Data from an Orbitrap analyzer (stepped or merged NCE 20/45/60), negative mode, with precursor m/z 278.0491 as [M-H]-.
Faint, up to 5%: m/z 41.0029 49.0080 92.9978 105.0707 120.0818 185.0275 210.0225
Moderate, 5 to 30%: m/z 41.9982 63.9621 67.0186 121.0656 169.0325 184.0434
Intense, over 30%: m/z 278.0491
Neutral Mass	279.0565
Formula	C13H13NO4S
Smiles	Cc1ccc(S(=O)(=O)NC(=O)c2ccco2)cc1C
